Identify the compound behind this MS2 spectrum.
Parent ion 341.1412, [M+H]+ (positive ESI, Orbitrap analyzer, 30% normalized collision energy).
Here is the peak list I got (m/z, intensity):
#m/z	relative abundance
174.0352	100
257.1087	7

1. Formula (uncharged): C18H17FN4O2
2. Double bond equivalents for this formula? 12
3. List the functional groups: amide; benzene ring; pyridine; piperidine; aryl fluoride
4. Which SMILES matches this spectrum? C1CCCC(c2noc(C)n2)N1C(=O)c1cnc2ccc(F)cc2c1
